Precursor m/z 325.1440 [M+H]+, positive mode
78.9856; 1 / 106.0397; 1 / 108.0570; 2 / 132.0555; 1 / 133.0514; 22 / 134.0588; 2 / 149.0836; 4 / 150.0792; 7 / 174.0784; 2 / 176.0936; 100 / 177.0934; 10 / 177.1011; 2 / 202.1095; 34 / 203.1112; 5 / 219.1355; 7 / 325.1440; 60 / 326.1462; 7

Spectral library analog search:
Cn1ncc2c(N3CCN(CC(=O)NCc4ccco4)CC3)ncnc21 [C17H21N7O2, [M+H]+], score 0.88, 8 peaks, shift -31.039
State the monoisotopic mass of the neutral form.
324.1368
Q: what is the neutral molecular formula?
C13H20N6O2S
Which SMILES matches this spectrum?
Cn1ncc2c(N3CCN(CCS(C)(=O)=O)CC3)ncnc21
MS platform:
Bruker timsTOF Pro 2
Energy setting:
20/40/60 eV combined
Collision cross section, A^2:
166.0
